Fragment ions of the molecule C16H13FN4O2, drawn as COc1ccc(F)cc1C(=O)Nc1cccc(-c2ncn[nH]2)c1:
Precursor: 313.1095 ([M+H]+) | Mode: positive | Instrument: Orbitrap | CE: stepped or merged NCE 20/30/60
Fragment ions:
30-100%: 153.0345 313.1097
5-30%: 97.0447 110.0161 113.0396 123.0352
0-5%: 95.0490 156.0217 160.0744
